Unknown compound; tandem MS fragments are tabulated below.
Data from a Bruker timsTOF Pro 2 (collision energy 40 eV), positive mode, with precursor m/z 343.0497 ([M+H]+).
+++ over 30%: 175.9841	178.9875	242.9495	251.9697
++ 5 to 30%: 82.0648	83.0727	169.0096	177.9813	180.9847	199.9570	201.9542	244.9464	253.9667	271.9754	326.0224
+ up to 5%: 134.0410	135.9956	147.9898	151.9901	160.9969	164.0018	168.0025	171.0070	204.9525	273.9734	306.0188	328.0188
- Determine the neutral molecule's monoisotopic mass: 342.0417
- Elemental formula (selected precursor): C12H15ClF3N2O2S+
- Which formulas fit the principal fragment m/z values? 251.9697 C8H5ClF2NO2S+; 242.9495 C7H3ClF3O2S+; 199.9570 C7H3ClNO2S+; 178.9875 C7H3ClF3+; 83.0727 C5H9N+
- Peak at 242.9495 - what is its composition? C7H3ClF3O2S+
- Proposed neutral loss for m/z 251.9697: C4H10FN
- Assigned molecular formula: C12H14ClF3N2O2S
- Rings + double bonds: 5
- Functional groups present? primary amine; sulfonamide; benzene ring; piperidine; trifluoromethyl; aryl chloride
- Deduced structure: NC1CCN(S(=O)(=O)c2ccc(Cl)cc2C(F)(F)F)CC1
